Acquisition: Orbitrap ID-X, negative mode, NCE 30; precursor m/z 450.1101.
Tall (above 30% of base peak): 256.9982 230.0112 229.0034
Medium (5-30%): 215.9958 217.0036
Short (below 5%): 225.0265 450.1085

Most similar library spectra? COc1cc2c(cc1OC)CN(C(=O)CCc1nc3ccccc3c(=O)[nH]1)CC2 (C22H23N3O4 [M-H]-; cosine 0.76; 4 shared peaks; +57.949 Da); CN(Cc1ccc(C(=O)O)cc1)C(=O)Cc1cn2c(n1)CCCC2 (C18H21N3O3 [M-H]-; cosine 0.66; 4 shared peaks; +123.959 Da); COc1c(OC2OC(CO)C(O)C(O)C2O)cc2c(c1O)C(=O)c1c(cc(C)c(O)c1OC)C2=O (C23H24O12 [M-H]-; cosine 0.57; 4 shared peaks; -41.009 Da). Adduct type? [M-H]-. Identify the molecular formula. C21H20F3N3O3S. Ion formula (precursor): C21H19F3N3O3S-. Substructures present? amide; methoxy; nitrile; thioether; benzene ring; pyridine; trifluoromethyl. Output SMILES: C(#N)c1c(C(F)(F)F)cc(C)nc1SCC(=O)N1CCc2cc(OC)c(OC)cc2C1.
